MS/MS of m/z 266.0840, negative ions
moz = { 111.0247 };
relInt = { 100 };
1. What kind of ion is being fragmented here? [M-H]-
2. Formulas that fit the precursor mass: C13H14FNO4 (+2.2 ppm), C8H15ClFN5O2 (+5.4 ppm), C13H15ClFN3 (-9.6 ppm); 20 CHNOPSFCl formulas within 10 ppm
3. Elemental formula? C13H14FNO4
4. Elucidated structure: O=C(O)C1CCCN1C(=O)COc1ccccc1F
5. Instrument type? Bruker timsTOF Pro 2
6. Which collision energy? 20 eV
7. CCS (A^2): 160.6
